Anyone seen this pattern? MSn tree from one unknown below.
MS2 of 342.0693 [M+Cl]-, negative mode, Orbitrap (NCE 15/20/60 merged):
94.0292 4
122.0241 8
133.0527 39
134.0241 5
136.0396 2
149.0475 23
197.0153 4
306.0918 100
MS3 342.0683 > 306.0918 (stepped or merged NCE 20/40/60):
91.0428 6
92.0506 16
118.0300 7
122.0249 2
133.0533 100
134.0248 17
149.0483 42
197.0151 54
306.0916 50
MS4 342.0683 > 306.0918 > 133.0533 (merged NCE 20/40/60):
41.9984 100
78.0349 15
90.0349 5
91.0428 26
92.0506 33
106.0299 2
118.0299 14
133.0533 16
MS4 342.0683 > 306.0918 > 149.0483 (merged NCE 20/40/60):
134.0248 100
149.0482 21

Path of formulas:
C14H17ClN3O3S- -(ClH)-> C14H16N3O3S- -(C6H9N2O2S)-> C8H7NO-
formula: C14H17N3O3S
smiles: CCc1nc(C)cn1S(=O)(=O)c1ccc(NC(C)=O)cc1
